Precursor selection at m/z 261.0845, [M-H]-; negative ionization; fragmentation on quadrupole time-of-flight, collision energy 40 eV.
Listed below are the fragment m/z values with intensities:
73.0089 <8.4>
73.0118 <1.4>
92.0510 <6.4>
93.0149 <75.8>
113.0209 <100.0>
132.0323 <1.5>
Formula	C14H12F2N2O
Smiles	Cc1ccc(CNC(=O)c2ccc(F)c(F)c2)cn1
Name	3,4-difluoro-N-[(6-methylpyridin-3-yl)methyl]benzamide
